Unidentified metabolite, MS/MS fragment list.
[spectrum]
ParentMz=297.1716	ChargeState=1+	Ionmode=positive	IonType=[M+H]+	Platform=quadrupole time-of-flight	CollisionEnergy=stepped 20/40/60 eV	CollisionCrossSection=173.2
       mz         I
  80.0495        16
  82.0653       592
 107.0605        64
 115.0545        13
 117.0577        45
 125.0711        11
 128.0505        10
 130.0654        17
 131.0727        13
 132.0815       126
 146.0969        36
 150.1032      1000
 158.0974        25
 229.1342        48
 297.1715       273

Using [M+H]+, the arithmetic 297.1716 - 1.0073 gives 296.1643 Da for M.
Of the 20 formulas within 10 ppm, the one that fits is C17H20N4O (+2.1 ppm, RDBE 10).
Key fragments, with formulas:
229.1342 C14H17N2O+, loss of C3H4N2
150.1032 C8H12N3+, loss of C9H9NO
132.0815 C9H10N+, loss of C8H11N3O
107.0605 C6H7N2+, loss of C11H14N2O
82.0653 C5H8N+, loss of C12H13N3O
Cleavage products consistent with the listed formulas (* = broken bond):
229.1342 *C1CN(C(C)C(=O)N2CCc3ccccc32)C1
150.1032 *C(C)N1CC(n2cccn2)C1
107.0605 *CC(C*)n1cccn1
82.0653 *C1CN(C(*)C)C1
Result: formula C17H20N4O, SMILES CC(C(=O)N1CCc2ccccc21)N1CC(n2cccn2)C1
